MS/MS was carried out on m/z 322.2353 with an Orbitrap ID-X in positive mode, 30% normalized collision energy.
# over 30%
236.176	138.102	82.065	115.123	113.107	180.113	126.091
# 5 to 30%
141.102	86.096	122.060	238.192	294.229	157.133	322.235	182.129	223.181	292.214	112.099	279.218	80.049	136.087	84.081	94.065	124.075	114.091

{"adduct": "[M+H]+", "formula": "C15H27N7O", "fragments": "236.176 C13H22N3O+; 115.123 C6H15N2+; 82.065 C5H8N+", "groups": "amide, tertiary amine, piperidine, piperazine", "name": "1-(4-ethylpiperazin-1-yl)-2-[1-(1-methyl-1H-1,2,3,4-tetrazol-5-yl)piperidin-4-yl]ethan-1-one", "smiles": "CCN1CCN(C(=O)CC2CCN(c3nnnn3C)CC2)CC1"}
